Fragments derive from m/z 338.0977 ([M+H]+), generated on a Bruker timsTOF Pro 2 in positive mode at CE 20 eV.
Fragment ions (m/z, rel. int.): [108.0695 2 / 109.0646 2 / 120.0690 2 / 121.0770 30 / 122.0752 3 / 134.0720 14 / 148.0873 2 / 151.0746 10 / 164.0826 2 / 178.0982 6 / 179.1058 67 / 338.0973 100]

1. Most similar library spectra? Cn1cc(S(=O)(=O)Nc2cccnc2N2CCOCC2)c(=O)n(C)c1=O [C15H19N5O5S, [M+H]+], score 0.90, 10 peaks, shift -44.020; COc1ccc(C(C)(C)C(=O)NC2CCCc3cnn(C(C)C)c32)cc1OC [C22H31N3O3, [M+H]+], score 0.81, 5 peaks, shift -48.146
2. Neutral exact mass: 337.0896
3. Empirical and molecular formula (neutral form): C15H16FN3O3S
4. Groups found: sulfonamide; benzene ring; pyridine; morpholine; aryl fluoride
5. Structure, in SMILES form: O=S(=O)(Nc1cccnc1N1CCOCC1)c1cccc(F)c1
